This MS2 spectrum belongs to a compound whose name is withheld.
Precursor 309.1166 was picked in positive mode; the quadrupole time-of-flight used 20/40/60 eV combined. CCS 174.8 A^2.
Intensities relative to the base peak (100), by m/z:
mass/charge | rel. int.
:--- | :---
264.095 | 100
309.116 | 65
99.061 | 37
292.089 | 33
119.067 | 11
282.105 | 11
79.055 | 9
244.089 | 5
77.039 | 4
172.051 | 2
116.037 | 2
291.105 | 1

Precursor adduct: [M+H]+. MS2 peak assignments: 292.089 C14H12F2N3O2+; 264.095 C13H12F2N3O+; 119.067 C6H9F2+; 99.061 C6H8F+; 77.039 C6H5+. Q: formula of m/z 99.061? C6H8F+. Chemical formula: C14H14F2N4O2. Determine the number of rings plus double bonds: 9. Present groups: amide; pyridine. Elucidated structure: FC1(F)CCC(c2nc(-c3ccc(C(N)=O)nc3)no2)CC1.
